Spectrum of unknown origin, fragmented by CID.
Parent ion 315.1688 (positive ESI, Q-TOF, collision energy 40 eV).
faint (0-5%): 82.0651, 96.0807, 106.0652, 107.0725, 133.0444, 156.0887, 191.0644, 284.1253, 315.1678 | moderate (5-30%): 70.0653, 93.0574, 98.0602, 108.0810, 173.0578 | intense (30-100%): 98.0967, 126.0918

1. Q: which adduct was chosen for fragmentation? [M+H]+
2. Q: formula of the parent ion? C16H22F3N2O+
3. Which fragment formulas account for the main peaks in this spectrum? 173.0578 C9H8F3+; 126.0918 C7H12NO+; 98.0967 C6H12N+
4. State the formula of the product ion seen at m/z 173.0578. C9H8F3+
5. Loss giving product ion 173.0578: C7H14N2O
6. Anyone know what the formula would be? C16H21F3N2O
7. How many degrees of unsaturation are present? 6
8. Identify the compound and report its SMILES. Cc1cc(C(F)(F)F)ccc1CNC(=O)C1CCN(C)CC1
